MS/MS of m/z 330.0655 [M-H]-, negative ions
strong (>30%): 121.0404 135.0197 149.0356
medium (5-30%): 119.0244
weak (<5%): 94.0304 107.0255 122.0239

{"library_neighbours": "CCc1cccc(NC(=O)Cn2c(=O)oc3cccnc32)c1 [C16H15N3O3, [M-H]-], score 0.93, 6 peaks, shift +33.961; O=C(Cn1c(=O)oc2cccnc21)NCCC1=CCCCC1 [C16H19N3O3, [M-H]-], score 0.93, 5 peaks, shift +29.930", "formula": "C16H14ClN3O3", "smiles": "c1(NC(=O)Cn2c(=O)oc3cccnc32)c(C)cc(C)cc1Cl", "instrument": "Bruker timsTOF Pro 2", "collision_energy": "40 eV", "ccs": "176.6"}
